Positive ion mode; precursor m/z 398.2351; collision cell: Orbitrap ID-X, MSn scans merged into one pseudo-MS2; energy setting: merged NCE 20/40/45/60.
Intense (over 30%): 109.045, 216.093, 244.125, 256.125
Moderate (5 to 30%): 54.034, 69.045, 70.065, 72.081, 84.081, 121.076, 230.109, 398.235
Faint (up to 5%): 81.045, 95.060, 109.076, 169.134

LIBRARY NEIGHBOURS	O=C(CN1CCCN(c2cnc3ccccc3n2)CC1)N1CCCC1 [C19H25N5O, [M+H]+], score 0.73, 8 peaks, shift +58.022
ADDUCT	[M+H]+
FORMULA	C22H28FN5O
GROUPS	amide; tertiary amine; benzene ring; pyrrolidine; pyrimidine; aryl fluoride
SMILES	O=C(CN1CCCN(c2ccnc(Cc3ccc(F)cc3)n2)CC1)N1CCCC1
